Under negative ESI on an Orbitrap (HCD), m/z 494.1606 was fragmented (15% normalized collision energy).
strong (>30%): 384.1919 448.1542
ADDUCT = [M+HCOO]-
CANDIDATE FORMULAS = C21H27N3O6S (+0.8 ppm), C23H24N5O3P (+1.6 ppm), C16H29Cl2N9S (-4.4 ppm); 100 CHNOPSFCl formulas within 5 ppm
FORMULA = C21H27N3O6S
PRECURSOR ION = C22H28N3O8S-
FRAGMENTS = 448.1542 C21H26N3O6S-; 384.1919 C21H26N3O4-
SMILES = O(CC)c1c(OCC)cc(C(=O)Nc2ccc3c(c2)N(C)S(=O)(=O)N3C)cc1OCC
